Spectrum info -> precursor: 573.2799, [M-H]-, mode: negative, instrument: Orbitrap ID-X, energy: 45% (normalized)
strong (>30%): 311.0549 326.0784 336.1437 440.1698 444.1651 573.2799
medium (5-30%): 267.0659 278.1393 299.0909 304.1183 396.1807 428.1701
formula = C30H42N2O9
class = Benzophenones
smiles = CCc1c(O)cc(O)c(C(=O)c2ccc(OCCN3CCOCC3)c(OC)c2)c1CC(=O)N(CCOC)CCOC
